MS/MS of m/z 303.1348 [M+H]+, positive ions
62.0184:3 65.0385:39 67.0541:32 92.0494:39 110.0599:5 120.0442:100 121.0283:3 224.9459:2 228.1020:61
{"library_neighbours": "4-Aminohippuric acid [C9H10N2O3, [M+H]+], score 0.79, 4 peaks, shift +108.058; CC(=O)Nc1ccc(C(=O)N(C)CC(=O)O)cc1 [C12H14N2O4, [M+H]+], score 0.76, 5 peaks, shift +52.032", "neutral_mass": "302.1267", "formula": "C16H18N2O4", "rdbe": "9", "groups": "carboxylic acid; amide; benzene ring", "smiles": "O=C(O)CNC(=O)c1ccc(NC(=O)CC2C=CCC2)cc1", "instrument": "Orbitrap ID-X, MSn scans merged into one pseudo-MS2", "collision_energy": "stepped or merged NCE 15/20/40/60"}
